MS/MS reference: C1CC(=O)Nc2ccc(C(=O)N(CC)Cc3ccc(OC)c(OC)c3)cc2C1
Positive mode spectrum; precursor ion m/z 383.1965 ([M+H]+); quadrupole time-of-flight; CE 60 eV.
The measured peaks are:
151.076/100, 136.052/8, 135.045/16, 118.042/5, 108.057/21, 107.050/53, 106.042/8, 105.035/4, 91.055/12, 90.047/7, 79.054/5, 77.039/6
CCS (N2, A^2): 197.8
